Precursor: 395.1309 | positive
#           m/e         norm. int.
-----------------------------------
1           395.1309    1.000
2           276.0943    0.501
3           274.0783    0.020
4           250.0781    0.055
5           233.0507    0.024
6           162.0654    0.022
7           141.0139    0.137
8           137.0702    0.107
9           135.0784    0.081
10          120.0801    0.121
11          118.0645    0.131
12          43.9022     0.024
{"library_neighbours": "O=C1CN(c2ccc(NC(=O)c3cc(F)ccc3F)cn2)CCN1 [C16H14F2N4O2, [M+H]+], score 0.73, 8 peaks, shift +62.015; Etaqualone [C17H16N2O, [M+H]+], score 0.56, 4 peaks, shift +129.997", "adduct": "[M+H]+", "formula": "C21H16F2N4O2", "fragments": "276.0943 C14H12F2N3O+; 250.0781 C12H10F2N3O+; 135.0784 C7H9N3+; 120.0801 C8H10N+; 118.0645 C8H8N+", "rdbe": "15", "groups": "amide; urea; benzene ring; pyridine; aryl fluoride", "name": "3,5-DIFLUORO-N-[6-(2-OXO-3-PHENYLIMIDAZOLIDIN-1-YL)PYRIDIN-3-YL]BENZAMIDE", "smiles": "O=C(Nc1ccc(N2CCN(c3ccccc3)C2=O)nc1)c1cc(F)cc(F)c1", "instrument": "Orbitrap ID-X", "collision_energy": "stepped or merged NCE 20/45/60"}
